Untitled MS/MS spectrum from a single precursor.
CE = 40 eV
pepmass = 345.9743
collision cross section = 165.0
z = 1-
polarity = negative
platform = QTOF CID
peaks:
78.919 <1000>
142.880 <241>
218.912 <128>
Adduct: [M-H]-
Formula: C12H14BrNO4S
Smiles: CC1CCN(S(=O)(=O)c2ccccc2Br)C1C(=O)O
Name: 1-(2-bromobenzenesulfonyl)-3-methylpyrrolidine-2-carboxylic acid
